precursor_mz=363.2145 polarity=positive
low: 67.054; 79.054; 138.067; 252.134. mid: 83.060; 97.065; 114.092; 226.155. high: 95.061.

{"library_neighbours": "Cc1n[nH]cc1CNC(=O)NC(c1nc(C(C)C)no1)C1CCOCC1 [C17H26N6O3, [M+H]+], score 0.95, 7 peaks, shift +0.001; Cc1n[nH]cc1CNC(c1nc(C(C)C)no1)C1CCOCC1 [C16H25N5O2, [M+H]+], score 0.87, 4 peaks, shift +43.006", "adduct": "[M+H]+", "formula": "C17H26N6O3", "fragments": "114.092 C6H12NO+, 97.065 C6H9O+, 95.061 C5H7N2+", "smiles": "CC(C)c1noc(C(NC(=O)NCc2cnn(C)c2)C2CCOCC2)n1", "name": "3-[(1-methyl-1H-pyrazol-4-yl)methyl]-1-[(oxan-4-yl)[3-(propan-2-yl)-1,2,4-oxadiazol-5-yl]methyl]urea", "instrument": "Bruker timsTOF Pro 2", "collision_energy": "stepped 20/40/60 eV", "ccs": "187.9"}
